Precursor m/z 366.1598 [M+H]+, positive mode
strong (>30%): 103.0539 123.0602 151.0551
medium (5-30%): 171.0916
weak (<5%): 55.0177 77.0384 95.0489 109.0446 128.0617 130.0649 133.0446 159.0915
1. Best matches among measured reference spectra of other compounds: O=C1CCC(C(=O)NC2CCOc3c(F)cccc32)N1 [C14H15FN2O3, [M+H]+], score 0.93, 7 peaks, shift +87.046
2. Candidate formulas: C16H23N5O3S (+1.0 ppm), C12H26ClF2N3O5 (-1.0 ppm), C14H25FN3O5P (+2.6 ppm), C13H21F6N3O2 (-3.5 ppm), C21H20FN3O2 (-3.9 ppm); 36 CHNOPSFCl formulas within 5 ppm
3. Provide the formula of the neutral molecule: C21H20FN3O2
4. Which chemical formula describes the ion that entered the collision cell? C21H21FN3O2+
5. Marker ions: 109.0446 = fluorobenzyl
6. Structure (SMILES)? Cc1nn(CC(=O)NC2CCOc3ccc(F)cc32)cc1-c1ccccc1
7. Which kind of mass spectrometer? Orbitrap ID-X
8. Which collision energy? NCE 60%
